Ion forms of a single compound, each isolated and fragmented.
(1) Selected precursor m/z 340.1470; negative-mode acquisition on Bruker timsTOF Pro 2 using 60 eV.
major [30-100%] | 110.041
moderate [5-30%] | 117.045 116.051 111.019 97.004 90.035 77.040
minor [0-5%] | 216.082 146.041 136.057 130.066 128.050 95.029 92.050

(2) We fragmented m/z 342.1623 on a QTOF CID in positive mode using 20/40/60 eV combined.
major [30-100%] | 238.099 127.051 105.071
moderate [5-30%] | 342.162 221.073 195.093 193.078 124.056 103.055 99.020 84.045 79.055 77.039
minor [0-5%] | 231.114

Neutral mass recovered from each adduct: 341.1543 from 340.1470 as [M-H]-; 341.1550 from 342.1623 as [M+H]+.
Question: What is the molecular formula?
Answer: C19H20FN3O2
Question: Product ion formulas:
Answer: from the [M+H]+ precursor, 238.099 C11H13FN3O2+; 195.093 C10H12FN2O+; 127.051 C5H7N2O2+; 124.056 C7H7FN+; 99.020 C3H3N2O2+
Question: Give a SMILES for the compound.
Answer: CC(NC(=O)NC1CCN(c2ccccc2F)C1=O)c1ccccc1
